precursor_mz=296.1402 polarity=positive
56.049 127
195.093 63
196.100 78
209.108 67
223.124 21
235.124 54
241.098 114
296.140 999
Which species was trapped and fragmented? [M+H]+. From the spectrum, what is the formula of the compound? C14H18FN3O3. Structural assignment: NCC1CN(c2ccc(N3CCOCC3)c(F)c2)C(=O)O1. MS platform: Orbitrap ID-X. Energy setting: 20% (normalized).
